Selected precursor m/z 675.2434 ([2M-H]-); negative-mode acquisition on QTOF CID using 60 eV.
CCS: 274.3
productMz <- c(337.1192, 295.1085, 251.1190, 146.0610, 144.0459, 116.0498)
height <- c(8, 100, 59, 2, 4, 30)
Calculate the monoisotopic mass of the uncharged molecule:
338.1267
Formula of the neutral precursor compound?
C19H18N2O4
Structure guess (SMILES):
C(C)(=O)N1c2ccccc2CC1C(=O)NCc1cccc(C(=O)O)c1
